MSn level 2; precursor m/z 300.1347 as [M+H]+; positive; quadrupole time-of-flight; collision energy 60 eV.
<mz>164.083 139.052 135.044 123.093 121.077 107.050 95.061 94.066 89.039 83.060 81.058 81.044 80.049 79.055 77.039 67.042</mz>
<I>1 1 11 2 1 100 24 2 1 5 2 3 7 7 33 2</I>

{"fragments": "135.044 C8H7O2+, 107.050 C7H7O+, 95.061 C5H7N2+, 83.060 C4H7N2+, 79.055 C6H7+, 77.039 C6H5+", "formula": "C16H17N3O3", "smiles": "Cn1nc(C2CC2)cc1C(=O)NCc1ccc(C(=O)O)cc1"}
